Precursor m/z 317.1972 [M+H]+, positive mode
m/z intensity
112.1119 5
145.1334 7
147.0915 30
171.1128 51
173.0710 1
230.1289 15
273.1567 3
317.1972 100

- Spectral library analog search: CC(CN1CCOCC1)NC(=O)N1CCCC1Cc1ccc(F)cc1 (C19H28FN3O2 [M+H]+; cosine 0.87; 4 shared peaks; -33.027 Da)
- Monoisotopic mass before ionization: 316.1899
- What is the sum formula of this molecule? C17H24N4O2
- Fragment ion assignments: 230.1289 C13H16N3O+, 171.1128 C8H15N2O2+, 147.0915 C9H11N2+, 145.1334 C7H17N2O+, 112.1119 C7H14N+
- Unsaturation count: 8
- Substructure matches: tertiary amine; urea; benzene ring; indole; morpholine
- Please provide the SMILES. C1COCCN1CCCNC(=O)Nc1cn(C)c2ccccc12
- Instrument: Orbitrap ID-X
- Energy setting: NCE 20
